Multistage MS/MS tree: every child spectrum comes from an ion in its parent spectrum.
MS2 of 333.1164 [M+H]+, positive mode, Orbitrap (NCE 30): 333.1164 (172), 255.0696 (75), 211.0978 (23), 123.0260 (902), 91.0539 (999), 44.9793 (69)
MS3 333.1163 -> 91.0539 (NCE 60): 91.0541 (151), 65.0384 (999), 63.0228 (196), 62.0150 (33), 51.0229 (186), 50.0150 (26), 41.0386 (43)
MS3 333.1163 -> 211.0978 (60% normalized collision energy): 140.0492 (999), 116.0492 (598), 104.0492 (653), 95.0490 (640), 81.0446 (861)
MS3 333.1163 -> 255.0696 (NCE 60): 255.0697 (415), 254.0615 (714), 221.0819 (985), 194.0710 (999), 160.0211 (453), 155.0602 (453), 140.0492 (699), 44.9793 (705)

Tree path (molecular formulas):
C19H17N4S+ -(C12H10N4S)-> C7H7+
C19H17N4S+ -(C6H6)-> C13H11N4S+
Formula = C19H16N4S
Smiles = c1(-c2ccccc2)nn(C)c2cnn(Cc3ccccc3)c(=S)c12
Name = 5-benzyl-1-methyl-3-phenyl-1,5-dihydro-4H-pyrazolo[3,4-d]pyridazine-4-thione
